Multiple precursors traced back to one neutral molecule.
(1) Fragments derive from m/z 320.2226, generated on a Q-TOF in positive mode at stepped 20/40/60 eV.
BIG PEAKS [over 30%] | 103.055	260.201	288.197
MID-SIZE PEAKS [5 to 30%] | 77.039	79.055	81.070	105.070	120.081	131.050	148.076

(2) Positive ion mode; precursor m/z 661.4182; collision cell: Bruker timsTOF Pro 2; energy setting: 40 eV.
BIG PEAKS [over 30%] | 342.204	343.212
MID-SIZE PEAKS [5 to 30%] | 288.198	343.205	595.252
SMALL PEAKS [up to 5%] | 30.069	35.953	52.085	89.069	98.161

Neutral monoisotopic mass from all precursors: 319.2153 from 320.2226 as [M+H]+, 319.2145 from 661.4182 as [2M+Na]+.
1. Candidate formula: C19H29NO3
2. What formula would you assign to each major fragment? from the [2M+Na]+ precursor, 342.204 C19H29NNaO3+, 288.198 C18H26NO2+
3. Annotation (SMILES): COC(C)(C(=O)NCC1CCCOC1C(C)C)c1ccccc1
